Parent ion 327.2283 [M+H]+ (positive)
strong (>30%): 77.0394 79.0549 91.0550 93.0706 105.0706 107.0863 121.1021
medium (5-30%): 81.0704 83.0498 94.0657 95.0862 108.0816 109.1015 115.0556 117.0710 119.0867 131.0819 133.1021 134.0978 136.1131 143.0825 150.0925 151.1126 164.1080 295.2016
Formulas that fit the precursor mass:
C10H30N8O2S (-0.7 ppm), C17H30N2O4 (+1.4 ppm), C17H31ClN4 (-8.3 ppm), C12H28F2N6O2 (-9.7 ppm); 18 CHNOPSFCl formulas within 10 ppm
What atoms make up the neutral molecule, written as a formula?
C17H30N2O4
Fragment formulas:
93.0706 C7H9+, 91.0550 C7H7+, 79.0549 C6H7+
Annotation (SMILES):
C(OC)C(COC)NC(=O)N1CC2(CCOCC2)C2CCCC21
Instrument:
Bruker timsTOF Pro 2
Which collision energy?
60 eV
Collision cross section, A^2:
178.5
